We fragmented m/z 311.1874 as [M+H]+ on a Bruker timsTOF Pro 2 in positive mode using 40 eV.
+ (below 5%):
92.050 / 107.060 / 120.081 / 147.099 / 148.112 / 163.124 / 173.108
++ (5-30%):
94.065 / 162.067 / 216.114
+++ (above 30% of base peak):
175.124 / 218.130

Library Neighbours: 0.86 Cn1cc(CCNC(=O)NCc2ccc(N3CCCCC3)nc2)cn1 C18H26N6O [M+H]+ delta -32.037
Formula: C18H22N4O
Fragments: 218.130 C12H16N3O+; 175.124 C11H15N2+; 94.065 C6H8N+
Smiles: Cc1cccc(C(=O)NCc2ccc(N3CCCCC3)nc2)n1
